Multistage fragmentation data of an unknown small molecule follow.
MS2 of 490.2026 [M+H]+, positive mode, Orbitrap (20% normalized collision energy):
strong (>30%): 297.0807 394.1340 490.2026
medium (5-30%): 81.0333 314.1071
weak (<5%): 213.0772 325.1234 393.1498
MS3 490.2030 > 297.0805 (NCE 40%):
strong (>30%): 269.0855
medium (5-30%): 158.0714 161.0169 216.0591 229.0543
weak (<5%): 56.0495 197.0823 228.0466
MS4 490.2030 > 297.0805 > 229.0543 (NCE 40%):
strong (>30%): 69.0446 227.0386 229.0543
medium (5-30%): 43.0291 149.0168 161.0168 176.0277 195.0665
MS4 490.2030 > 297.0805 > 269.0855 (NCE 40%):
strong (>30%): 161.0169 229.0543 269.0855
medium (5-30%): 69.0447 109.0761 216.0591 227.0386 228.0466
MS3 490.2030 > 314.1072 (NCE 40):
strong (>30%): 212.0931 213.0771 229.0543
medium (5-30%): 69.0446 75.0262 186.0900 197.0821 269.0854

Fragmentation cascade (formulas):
C25H28N7O2S+ -(C10H15N3O)-> C15H13N4OS+ -(C4H4O)-> C11H9N4S+
C25H28N7O2S+ -(C10H15N3O)-> C15H13N4OS+ -(CO)-> C14H13N4S+
C25H28N7O2S+ -(C10H12N2O)-> C15H16N5OS+
{"formula": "C25H27N7O2S", "smiles": "CCC(Sc1nc2ccccc2c2nc(CCn3nc(C)cc3C)nn12)C(=O)NCc1ccco1"}
